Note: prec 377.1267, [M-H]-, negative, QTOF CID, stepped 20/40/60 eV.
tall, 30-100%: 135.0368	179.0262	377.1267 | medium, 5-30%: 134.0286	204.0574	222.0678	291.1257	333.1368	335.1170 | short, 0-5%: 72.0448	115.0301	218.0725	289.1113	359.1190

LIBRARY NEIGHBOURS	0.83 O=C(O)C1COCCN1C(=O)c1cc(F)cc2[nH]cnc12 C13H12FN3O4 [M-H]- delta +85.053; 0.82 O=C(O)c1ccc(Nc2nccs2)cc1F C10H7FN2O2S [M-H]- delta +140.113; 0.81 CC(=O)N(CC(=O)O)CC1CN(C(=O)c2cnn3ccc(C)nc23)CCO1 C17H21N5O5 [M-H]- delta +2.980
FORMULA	C17H19FN4O5
RDBE	10
SMILES	CC(=O)N(CC(=O)O)CC1CN(C(=O)c2cc(F)cc3[nH]cnc23)CCO1
